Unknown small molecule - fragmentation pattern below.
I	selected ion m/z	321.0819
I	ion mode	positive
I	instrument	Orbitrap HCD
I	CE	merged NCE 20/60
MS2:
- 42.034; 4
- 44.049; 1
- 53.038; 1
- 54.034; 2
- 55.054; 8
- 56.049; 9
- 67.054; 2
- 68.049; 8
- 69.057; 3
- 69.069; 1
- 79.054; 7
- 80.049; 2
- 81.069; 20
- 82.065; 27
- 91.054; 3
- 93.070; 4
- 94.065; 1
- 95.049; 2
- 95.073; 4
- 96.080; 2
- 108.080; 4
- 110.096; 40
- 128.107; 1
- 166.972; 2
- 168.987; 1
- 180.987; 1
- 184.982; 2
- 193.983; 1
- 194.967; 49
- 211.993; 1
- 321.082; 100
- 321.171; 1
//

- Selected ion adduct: [M+H]+
- Which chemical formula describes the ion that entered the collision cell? C16H18ClN2OS+
- Fragmentation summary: 194.967 C9H4ClOS+, 110.096 C7H12N+, 82.065 C5H8N+
- Annotate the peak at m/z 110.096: C7H12N+
- Mass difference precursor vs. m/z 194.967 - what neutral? C7H14N2
- State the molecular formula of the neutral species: C16H17ClN2OS
- Which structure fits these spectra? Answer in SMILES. O=C(NC1CN2CCC1CC2)c1cc2cccc(Cl)c2s1
- Compound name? Encenicline
